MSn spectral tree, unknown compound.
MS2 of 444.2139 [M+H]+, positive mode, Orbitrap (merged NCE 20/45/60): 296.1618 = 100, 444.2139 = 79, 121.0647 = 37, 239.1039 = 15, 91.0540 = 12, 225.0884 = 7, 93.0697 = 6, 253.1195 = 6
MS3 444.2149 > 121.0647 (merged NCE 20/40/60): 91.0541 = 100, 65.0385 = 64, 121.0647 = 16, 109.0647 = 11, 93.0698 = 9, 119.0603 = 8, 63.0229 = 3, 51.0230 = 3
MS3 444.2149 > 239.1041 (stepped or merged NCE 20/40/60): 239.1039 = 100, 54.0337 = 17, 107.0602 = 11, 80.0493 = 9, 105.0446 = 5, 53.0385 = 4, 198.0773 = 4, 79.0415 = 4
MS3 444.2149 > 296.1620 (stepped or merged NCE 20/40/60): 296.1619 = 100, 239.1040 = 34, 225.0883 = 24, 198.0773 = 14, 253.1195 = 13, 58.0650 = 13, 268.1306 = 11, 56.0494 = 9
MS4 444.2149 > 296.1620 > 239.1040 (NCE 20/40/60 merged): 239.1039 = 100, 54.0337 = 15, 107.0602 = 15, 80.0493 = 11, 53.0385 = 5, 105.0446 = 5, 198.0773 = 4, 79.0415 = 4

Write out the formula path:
C24H26N7O2+ -(C16H17N7O)-> C8H9O+
C24H26N7O2+ -(C12H15NO2)-> C12H11N6+
C24H26N7O2+ -(C9H8O2)-> C15H18N7+ -(C3H7N)-> C12H11N6+
FORMULA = C24H25N7O2
SMILES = COc1ccccc1CC(=O)N1CCCN(c2ccc3nnc(-c4cccnc4)n3n2)CC1
